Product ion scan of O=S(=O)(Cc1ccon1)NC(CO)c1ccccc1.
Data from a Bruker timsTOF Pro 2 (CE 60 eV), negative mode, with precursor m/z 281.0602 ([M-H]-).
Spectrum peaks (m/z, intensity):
strong (>30%): 68.014 [C3H2NO-] 64.971 [HO2S-] 63.963 [O2S-]
medium (5-30%): 82.031 [C4H4NO-]
CCS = 159.4
